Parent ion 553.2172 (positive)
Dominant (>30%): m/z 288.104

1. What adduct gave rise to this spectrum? [2M+Na]+
2. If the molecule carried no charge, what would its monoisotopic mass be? 265.1136
3. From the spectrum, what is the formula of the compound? C14H19NO2S
4. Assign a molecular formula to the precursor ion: C28H38N2NaO4S2+
5. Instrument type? Bruker timsTOF Pro 2
6. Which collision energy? stepped 20/40/60 eV
7. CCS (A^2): 233.9
